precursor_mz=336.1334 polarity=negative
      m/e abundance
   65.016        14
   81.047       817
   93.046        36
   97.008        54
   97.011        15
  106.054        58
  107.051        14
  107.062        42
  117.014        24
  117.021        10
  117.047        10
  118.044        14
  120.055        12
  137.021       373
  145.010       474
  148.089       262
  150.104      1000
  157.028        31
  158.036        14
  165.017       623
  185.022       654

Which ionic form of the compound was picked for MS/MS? [M-H]-
What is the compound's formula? C17H18F3N3O
Major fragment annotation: 185.022 C9H4F3O-, 165.017 C9H3F2O-, 150.104 C8H12N3-, 145.010 C9H2FO-, 137.021 C8H3F2-
What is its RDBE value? 9
Which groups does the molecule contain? amide, benzene ring, piperidine, pyrazole, trifluoromethyl
Resolved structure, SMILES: O=C(Cc1ccc(C(F)(F)F)cc1)N1CCCC(c2ccn[nH]2)C1
Assigned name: 1-[3-(1H-pyrazol-5-yl)piperidin-1-yl]-2-[4-(trifluoromethyl)phenyl]ethan-1-one
Instrument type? Bruker timsTOF Pro 2
CE: 60 eV
CCS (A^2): 177.4
